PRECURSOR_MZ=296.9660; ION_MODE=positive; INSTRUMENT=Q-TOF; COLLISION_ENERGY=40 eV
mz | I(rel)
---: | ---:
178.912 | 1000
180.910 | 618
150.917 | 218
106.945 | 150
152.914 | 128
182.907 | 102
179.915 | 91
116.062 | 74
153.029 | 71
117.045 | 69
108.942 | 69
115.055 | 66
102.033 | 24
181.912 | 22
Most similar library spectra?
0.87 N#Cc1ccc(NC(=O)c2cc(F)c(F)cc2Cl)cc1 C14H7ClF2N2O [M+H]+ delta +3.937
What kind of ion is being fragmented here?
[M+H]+
Determine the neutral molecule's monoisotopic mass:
295.9578
Formula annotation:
C12H6Cl2N2OS
Q: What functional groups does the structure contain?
amide, nitrile, benzene ring, thiophene, aryl chloride
Elucidated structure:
C(=O)(Nc1cccc(C#N)c1)c1cc(Cl)sc1Cl
